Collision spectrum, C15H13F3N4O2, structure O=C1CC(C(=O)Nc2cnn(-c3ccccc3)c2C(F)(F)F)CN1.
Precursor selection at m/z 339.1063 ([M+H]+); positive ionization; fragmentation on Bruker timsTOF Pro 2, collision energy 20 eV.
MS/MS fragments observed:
Major, above 30% of base peak	228.0751; 310.0806; 339.1063; 290.0745
Moderate, 5-30%	299.0935; 282.0855; 84.0446; 112.0399; 279.0879; 270.0679
Minor, below 5%	319.1022; 262.0802
